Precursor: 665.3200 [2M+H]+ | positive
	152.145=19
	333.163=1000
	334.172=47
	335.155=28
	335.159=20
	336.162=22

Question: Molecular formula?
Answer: C18H24N2O2S
Question: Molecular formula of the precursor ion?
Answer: C36H49N4O4S2+
Question: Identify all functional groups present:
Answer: amide; thiophene
Question: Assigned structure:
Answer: Cc1ccc(C(=O)NCC(=O)NC23CC4CC(CC(C4)C2)C3)s1
Question: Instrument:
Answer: Bruker timsTOF Pro 2
Question: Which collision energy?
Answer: 20 eV
Question: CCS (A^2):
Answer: 260.9
